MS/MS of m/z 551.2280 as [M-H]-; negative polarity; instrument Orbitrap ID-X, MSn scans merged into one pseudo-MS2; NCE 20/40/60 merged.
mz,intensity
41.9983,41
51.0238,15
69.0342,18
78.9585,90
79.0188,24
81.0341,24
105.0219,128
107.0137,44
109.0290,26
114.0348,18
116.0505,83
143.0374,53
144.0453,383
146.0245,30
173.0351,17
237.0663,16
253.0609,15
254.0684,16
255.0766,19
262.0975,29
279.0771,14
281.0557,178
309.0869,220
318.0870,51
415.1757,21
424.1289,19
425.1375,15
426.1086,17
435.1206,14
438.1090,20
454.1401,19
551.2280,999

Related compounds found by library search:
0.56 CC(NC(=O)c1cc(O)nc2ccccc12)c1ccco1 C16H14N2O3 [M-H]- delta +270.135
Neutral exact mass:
552.2373
Chemical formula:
C32H32N4O5
Exercise: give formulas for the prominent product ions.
318.0870 C18H12N3O3-, 309.0869 C17H13N2O4-, 281.0557 C15H9N2O4-, 144.0453 C9H6NO-, 116.0505 C8H6N-, 107.0137 C6H3O2-, 105.0219 C6H3NO-, 41.9983 CNO-
What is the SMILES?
Cc1ccc(NC(=O)c2ccc3c(c2)OCCO3)cc1NC(=O)c1ccc2nc(OCCN3CCCC3)ccc2c1
